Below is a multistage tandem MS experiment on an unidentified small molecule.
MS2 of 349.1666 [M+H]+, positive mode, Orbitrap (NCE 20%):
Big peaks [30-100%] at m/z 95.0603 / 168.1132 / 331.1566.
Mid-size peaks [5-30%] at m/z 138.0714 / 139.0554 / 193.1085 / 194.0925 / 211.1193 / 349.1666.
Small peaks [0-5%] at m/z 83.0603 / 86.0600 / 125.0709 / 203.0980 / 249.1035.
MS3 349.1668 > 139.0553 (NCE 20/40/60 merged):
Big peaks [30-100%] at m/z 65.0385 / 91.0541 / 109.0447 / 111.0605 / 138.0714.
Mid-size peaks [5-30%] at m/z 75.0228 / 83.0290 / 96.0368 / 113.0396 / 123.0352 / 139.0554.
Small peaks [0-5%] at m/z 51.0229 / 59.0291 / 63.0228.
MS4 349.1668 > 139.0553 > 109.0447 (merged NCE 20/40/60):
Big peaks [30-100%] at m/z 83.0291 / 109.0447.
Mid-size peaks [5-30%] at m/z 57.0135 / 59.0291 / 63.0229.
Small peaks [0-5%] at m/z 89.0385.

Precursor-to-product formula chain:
C17H22FN4O3+ -(C9H14N4O2)-> C8H8FO+ -(CH2O)-> C7H6F+
1. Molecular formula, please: C17H21FN4O3
2. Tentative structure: C1C(c2cnn(C)c2)OCCN1C(=O)NCc1ccc(CO)c(F)c1
